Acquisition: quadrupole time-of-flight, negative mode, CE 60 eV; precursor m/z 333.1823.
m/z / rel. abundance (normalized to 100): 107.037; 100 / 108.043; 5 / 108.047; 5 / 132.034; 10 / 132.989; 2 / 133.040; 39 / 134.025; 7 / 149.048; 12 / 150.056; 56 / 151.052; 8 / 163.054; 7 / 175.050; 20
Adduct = [M-H]-
Formula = C18H26N2O4
Rdbe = 7
Groups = amide; phenol; alcohol; benzene ring
Smiles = CC(=O)Nc1ccc(O)c(C(=O)NCC(C)(C)C2(O)CCCC2)c1
